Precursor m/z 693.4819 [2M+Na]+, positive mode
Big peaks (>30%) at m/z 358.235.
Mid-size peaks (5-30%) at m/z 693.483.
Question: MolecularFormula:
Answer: C20H33NO3
Question: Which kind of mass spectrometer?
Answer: Bruker timsTOF Pro 2
Question: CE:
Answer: 20/40/60 eV combined
Question: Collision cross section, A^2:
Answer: 267.9
